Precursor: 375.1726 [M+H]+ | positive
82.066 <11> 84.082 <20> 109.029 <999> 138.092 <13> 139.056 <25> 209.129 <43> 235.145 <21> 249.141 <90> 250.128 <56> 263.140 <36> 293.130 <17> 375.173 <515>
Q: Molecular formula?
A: C20H23FN2O4
Q: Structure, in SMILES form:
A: Cc1occc1C(=O)NC1CCN(C(=O)C(C)Oc2cccc(F)c2)CC1
Q: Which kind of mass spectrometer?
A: Bruker timsTOF Pro 2
Q: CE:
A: 20 eV
Q: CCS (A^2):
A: 189.7
